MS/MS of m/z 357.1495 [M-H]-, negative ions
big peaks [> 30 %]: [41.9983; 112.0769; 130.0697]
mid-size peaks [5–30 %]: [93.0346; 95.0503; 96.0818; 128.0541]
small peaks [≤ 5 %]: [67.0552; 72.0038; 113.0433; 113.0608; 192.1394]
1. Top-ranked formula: C16H26N2O5S
2. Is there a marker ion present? 41.9983 = cyanate
3. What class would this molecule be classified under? Organic acids and derivatives > Carboxylic acids and derivatives > Amino acids, peptides, and analogues
4. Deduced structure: CC1(C)CC1C(=O)NC(=CCCCCSCC(N)C(=O)O)C(=O)O
5. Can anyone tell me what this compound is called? Cilastatin
6. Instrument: Orbitrap ID-X
7. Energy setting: NCE 60%
